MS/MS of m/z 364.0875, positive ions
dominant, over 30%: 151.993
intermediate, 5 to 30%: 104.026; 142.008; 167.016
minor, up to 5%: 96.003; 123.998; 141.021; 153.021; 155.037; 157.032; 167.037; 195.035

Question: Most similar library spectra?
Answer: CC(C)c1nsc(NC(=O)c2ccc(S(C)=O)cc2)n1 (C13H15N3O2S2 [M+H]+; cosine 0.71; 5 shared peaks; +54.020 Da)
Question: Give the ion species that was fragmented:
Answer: [M+H]+
Question: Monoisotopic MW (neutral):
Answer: 363.0808
Question: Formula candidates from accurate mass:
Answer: C16H20Cl2FNO3 (-0.6 ppm), C12H19Cl2N7S (+0.7 ppm), C11H19F2NO8S (+0.8 ppm), C17H18ClN3O2S (-1.7 ppm), C13H19FN3O4PS (-4.3 ppm); 57 CHNOPSFCl formulas within 5 ppm
Question: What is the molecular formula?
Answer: C17H18ClN3O2S
Question: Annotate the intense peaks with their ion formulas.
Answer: 167.016 C8H7O2S+, 96.003 C5H4S+
Question: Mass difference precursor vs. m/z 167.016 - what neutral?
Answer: C9H12ClN3
Question: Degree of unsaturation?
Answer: 10
Question: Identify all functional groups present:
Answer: amide; benzene ring; pyridine; piperazine; aryl chloride
Question: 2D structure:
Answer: C[S+]([O-])c1cccc(C(=O)N2CCN(c3ccc(Cl)cn3)CC2)c1
Question: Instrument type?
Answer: Orbitrap ID-X
Question: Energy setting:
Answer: 60% (normalized)
